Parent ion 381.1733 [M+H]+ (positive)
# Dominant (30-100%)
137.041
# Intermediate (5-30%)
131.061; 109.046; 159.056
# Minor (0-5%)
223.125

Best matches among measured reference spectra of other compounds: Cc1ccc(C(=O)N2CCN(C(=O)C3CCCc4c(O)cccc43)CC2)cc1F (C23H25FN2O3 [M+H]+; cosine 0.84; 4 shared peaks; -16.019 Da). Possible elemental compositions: C14H27F3O8 (+0.6 ppm), C21H21FN4O2 (+3.1 ppm), C17H26F2O7 (+3.6 ppm), C12H27ClF2N4O5 (+5.8 ppm), C16H19F3N8 (-6.5 ppm); 89 CHNOPSFCl formulas within 10 ppm. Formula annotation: C21H21FN4O2. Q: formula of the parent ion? C21H22FN4O2+. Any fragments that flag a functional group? 109.046 = fluorobenzyl. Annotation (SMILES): N1(C(=O)Cc2n[nH]c3ccccc23)CCN(C(=O)c2ccc(C)c(F)c2)CC1. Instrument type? Bruker timsTOF Pro 2. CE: 40 eV. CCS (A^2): 190.6.
